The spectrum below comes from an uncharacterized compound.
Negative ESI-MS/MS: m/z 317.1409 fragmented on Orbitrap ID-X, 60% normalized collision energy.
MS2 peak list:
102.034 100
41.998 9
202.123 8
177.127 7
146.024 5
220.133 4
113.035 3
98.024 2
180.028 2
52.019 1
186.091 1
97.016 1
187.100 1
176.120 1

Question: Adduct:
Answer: [M-H]-
Question: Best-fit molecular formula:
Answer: C19H18N4O
Question: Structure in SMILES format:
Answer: CC(C)n1cnc2cc(CNC(=O)c3ccc(C#N)cc3)ccc21
Question: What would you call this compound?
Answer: 4-CYANO-N-{[1-(PROPAN-2-YL)-1H-1,3-BENZODIAZOL-5-YL]METHYL}BENZAMIDE
